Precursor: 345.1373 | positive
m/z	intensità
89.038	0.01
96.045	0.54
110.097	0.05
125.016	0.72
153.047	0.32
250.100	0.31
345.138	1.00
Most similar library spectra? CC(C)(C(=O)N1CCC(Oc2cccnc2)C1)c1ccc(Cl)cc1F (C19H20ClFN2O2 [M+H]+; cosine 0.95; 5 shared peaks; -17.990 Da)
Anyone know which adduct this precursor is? [M+H]+
What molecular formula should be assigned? C19H21ClN2O2
In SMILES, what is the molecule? CC(C)(C(=O)N1CCC(Oc2cccnc2)C1)c1ccccc1Cl
Instrument: Bruker timsTOF Pro 2
Collision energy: stepped 20/40/60 eV
CCS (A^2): 180.7
